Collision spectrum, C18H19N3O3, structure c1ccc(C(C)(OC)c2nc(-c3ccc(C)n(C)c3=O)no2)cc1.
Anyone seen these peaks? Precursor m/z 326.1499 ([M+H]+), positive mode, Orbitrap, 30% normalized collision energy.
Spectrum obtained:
+++, over 30%: 135.080 [C9H11O+] | ++, 5 to 30%: 146.060 149.071 241.054 | +, up to 5%: 103.054 [C8H7+] 164.081 [C8H10N3O+] 266.128 [C16H16N3O+]
